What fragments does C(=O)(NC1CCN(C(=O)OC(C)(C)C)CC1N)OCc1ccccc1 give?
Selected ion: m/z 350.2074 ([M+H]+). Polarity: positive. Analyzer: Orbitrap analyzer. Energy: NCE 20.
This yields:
91.054, 37 "C7H7+"
206.165, 3 "C12H20N3+"
250.155, 31 "C13H20N3O2+"
294.145, 100 "C14H20N3O4+"
